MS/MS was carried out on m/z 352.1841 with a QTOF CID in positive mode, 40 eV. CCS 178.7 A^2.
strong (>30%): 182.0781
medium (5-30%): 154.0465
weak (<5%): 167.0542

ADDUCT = [M+H]+
NEUTRAL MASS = 351.1758
CANDIDATE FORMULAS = C13H21N9O3 (+0.3 ppm), C15H24F3N3O3 (-0.4 ppm), C18H23F2N3O2 (+2.8 ppm), C12H25F4N3O4 (-3.7 ppm), C15H30ClN3O2S (+6.0 ppm); 41 CHNOPSFCl formulas within 10 ppm
FORMULA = C18H23F2N3O2
RDBE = 8
SMILES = CC(=O)NC1CCCN(C(=O)CN2CCCc3cc(F)c(F)cc32)C1
